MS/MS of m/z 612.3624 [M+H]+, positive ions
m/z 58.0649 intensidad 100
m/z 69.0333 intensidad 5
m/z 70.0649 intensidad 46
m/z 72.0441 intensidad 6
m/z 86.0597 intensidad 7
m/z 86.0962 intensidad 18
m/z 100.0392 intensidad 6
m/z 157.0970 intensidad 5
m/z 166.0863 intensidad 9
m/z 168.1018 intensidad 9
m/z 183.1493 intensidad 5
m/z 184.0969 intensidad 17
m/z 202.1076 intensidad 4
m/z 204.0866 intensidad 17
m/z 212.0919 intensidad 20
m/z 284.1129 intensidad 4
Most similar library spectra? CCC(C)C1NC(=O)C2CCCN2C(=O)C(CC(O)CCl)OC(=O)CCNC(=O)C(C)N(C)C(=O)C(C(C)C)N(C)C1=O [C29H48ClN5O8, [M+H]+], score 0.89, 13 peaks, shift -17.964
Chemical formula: C29H49N5O9
Which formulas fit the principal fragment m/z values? 86.0962 C5H12N+, 70.0649 C4H8N+
Which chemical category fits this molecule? Depsipeptides
Output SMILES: CCC(C)C1NC(=O)C2CCCN2C(=O)C(CC(O)CO)OC(=O)CCNC(=O)C(C)N(C)C(=O)C(C(C)C)N(C)C1=O
So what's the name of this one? Destruxin Ed1
Instrument: Orbitrap ID-X
Which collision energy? 60% (normalized)
